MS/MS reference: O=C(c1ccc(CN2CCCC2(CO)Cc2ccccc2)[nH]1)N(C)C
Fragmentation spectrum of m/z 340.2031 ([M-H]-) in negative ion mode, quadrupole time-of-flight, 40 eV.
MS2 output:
m/z	相対強度 [%]	帰属
340.2018	6	C20H26N3O2-
322.1927	3	C20H24N3O-
310.1906	6	C19H24N3O-
248.1402	16	C13H18N3O2-
230.1282	4	C13H16N3O-
218.1299	67	C12H16N3O-
190.1240	15	C12H16NO-
190.0983	17	C10H12N3O-
188.1084	5	C12H14NO-
178.0997	4	C9H12N3O-
177.1025	3	C10H13N2O-
172.1129	15	C12H14N-
166.0980	16	C8H12N3O-
151.0875	100	C8H11N2O-
150.0796	57	C8H10N2O-
149.0721	4	C8H9N2O-
143.0868	3	C11H11-
137.0710	8	C7H9N2O-
91.0553	18	C7H7-
78.0355	2	C5H4N-
CCS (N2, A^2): 186.7
